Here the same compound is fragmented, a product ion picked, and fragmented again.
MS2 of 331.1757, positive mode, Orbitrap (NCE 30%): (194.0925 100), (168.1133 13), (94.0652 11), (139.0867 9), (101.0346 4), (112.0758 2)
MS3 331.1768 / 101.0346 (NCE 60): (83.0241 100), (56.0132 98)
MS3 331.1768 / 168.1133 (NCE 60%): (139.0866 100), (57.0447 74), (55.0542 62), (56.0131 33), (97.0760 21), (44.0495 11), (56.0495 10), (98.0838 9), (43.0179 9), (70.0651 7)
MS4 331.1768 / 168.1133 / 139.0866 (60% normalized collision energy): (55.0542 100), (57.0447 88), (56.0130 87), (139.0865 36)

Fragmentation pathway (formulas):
C17H23N4O3+, minus C9H9NO2 gives C8H14N3O+, minus CH3N gives C7H11N2O+
1. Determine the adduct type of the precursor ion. [M+H]+
2. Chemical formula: C17H22N4O3
3. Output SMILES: C1(c2nnc(C)o2)CCCN(C(=O)Nc2ccc(OCC)cc2)C1
